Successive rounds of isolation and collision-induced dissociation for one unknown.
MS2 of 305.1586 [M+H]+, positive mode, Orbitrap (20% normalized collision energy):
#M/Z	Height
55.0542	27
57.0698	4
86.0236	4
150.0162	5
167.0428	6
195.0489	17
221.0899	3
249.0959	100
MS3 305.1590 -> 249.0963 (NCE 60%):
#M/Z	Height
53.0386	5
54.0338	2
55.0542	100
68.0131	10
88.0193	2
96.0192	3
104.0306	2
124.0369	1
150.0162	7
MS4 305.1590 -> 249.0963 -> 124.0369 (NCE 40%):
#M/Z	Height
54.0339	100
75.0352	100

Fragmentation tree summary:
C13H20F3N4O+ -(C4H8)-> C9H12F3N4O+ -(C5H7N3O)-> C4H5F3N+
formula: C13H19F3N4O
smiles: CC(C)(C)n1cc(C(=O)N(CC(F)(F)F)C2CCC2)nn1
